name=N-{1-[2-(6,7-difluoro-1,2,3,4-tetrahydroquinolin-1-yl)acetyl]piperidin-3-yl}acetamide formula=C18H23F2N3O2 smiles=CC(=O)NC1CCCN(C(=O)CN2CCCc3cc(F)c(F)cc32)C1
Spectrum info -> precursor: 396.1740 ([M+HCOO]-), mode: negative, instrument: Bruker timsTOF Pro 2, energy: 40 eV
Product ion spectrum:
{(141.1027,100);(164.0358,3);(208.0569,39);(208.0604,16);(350.1595,3);(350.1686,3)}
Collision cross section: 191.7
